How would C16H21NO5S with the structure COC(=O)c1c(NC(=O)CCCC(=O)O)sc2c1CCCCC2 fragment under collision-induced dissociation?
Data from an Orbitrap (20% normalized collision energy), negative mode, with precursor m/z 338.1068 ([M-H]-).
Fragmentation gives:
69.0340 8
113.0238 17
192.0479 52
224.0741 100
262.0895 20
306.0795 82
338.1058 96
